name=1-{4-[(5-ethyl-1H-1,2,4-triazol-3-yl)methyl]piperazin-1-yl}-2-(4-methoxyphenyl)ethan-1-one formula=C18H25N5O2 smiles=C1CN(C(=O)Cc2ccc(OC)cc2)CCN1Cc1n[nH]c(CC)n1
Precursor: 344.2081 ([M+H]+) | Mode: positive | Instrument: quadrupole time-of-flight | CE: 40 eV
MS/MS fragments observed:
peakList = [(99.0921, 98, "C5H11N2+"), (121.0656, 100, "C8H9O+"), (153.1140, 14, "C7H13N4+"), (192.1028, 18, "C11H14NO2+"), (196.1568, 69, "C9H18N5+"), (218.1182, 8, "C13H16NO2+"), (247.1451, 33, "C14H19N2O2+")]
